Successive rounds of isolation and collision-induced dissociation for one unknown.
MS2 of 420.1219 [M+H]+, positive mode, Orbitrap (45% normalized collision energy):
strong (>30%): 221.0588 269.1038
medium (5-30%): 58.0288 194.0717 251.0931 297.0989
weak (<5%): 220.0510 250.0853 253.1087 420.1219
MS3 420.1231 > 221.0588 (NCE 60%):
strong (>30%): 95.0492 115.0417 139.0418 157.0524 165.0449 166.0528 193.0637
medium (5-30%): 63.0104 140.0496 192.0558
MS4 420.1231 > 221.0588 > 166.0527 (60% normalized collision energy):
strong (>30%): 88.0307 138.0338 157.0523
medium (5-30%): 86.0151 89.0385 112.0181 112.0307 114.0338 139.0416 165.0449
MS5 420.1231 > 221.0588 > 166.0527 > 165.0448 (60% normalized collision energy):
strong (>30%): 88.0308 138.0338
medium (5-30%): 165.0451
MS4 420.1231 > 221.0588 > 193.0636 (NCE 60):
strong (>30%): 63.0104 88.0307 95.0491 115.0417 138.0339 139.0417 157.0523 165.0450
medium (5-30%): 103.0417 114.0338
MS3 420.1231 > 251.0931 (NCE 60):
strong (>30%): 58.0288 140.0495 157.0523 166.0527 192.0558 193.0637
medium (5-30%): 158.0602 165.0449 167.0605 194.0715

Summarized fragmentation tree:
C22H19ClN5O2+ -(C8H8ClNO)-> C14H11N4O+
- State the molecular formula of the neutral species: C22H18ClN5O2
- SMILES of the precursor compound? CNC(=O)c1ccc(-c2cnc3cnc(C(=O)N(C)c4ccc(Cl)cc4)cn23)cc1
